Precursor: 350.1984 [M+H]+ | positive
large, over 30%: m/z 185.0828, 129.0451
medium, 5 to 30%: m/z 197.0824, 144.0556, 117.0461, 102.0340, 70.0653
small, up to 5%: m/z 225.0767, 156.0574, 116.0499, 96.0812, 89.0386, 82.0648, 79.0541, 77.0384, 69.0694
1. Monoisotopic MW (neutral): 349.1903
2. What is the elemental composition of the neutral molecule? C20H23N5O
3. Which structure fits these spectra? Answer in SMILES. Cc1nnc(-c2cccc(C#N)c2)n1CC(=O)N(C1CC1)C(C)C1CC1
4. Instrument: Bruker timsTOF Pro 2
5. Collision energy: 60 eV
6. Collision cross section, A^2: 196.3
